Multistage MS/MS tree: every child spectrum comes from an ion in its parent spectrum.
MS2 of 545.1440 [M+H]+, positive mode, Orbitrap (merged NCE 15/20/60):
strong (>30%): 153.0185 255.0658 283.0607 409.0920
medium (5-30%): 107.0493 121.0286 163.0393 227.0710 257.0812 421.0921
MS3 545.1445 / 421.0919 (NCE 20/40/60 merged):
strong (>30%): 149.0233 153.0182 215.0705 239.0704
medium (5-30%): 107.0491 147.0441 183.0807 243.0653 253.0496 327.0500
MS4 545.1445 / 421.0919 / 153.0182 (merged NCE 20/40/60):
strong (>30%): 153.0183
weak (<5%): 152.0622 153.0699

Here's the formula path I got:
C30H25O10+, minus C7H8O2 gives C23H17O8+, minus C16H12O4 gives C7H5O4+
FORMULA: C30H24O10
SMILES: OC1Cc2c(O)cc(O)c(C3C(=O)c4c(O)cc(O)cc4OC3c3ccc(O)cc3)c2OC1c1ccc(O)cc1
